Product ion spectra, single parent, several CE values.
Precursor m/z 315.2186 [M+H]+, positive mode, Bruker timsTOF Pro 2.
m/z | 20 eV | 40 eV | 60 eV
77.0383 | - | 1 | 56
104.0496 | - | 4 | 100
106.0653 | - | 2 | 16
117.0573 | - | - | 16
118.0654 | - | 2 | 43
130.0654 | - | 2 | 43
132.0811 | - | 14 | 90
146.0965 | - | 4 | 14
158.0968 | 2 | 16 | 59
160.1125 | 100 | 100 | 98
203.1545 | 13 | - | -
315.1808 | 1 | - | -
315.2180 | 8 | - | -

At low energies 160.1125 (C11H14N+) dominates the spectrum; 104.0496 (C7H6N+) does so at high energies.
1. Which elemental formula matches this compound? C18H26N4O
2. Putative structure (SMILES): CC(C)c1nnc(CN(C)C2CCCN(c3ccccc3)C2)o1
3. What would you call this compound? N-methyl-1-phenyl-N-{[5-(propan-2-yl)-1,3,4-oxadiazol-2-yl]methyl}piperidin-3-amine
